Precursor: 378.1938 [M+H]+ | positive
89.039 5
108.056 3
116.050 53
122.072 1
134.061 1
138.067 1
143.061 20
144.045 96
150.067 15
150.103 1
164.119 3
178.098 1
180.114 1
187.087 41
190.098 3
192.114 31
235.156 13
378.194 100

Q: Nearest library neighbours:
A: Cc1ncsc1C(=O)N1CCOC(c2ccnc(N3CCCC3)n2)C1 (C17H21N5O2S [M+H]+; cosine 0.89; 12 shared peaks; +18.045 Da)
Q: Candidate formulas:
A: C21H23N5O2 (+3.6 ppm), C21H31NOS2 (+4.8 ppm), C11H29FN5O6P (+6.8 ppm), C14H28N5O5P (+9.9 ppm); 58 CHNOPSFCl formulas within 10 ppm
Q: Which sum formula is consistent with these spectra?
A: C21H23N5O2
Q: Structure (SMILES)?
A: C1CCCN1c1nccc(C2CN(C(=O)c3cccc4cc[nH]c34)CCO2)n1
Q: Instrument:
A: Bruker timsTOF Pro 2
Q: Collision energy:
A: 20/40/60 eV combined
